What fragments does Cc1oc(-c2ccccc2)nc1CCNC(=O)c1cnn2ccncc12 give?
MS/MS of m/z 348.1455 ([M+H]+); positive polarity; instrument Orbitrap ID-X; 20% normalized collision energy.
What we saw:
83.0490(6)
146.0349(27)
186.0913(100)
229.0972(26)
348.1452(41)
